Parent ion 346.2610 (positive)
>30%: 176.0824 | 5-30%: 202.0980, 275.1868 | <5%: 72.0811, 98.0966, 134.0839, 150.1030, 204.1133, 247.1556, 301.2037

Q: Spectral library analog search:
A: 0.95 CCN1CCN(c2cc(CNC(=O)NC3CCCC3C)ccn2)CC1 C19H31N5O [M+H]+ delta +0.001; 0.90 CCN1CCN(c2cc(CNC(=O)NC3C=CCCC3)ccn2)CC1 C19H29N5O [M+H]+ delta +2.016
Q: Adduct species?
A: [M+H]+
Q: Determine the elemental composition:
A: C19H31N5O
Q: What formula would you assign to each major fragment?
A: 275.1868 C15H23N4O+, 247.1556 C13H19N4O+, 204.1133 C11H14N3O+, 202.0980 C11H12N3O+, 176.0824 C9H10N3O+, 150.1030 C8H12N3+
Q: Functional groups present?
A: tertiary amine; urea; pyridine; piperazine
Q: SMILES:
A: CCN1CCN(c2cc(CNC(=O)NCCC3CCC3)ccn2)CC1
Q: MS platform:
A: Bruker timsTOF Pro 2
Q: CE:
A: 40 eV
Q: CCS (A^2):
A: 195.5
